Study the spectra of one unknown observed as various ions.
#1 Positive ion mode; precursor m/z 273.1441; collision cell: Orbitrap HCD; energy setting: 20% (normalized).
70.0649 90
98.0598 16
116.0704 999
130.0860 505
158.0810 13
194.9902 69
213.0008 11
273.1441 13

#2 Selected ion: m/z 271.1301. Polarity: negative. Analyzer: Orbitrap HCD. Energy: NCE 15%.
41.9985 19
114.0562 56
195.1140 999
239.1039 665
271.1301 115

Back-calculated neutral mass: 272.1368 from 273.1441 as [M+H]+, 272.1374 from 271.1301 as [M-H]-.
formula: C12H20N2O5
fragments: from the [M-H]- precursor, 239.1039 C11H15N2O4-, 195.1140 C10H15N2O2-, 114.0562 C5H8NO2-
smiles: COC(=O)NC(C(=O)N1CCCC1C(=O)O)C(C)C
